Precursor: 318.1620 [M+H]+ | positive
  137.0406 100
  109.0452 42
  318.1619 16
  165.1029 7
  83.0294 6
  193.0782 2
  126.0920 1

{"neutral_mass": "317.1540", "formula": "C17H20FN3O2", "fragments": "137.0406 C8H6FO+, 109.0452 C7H6F+", "smiles": "Cc1nnc(CC2CCC(NC(=O)c3ccc(F)cc3C)C2)o1", "instrument": "Bruker timsTOF Pro 2", "collision_energy": "stepped 20/40/60 eV", "ccs": "173.2"}
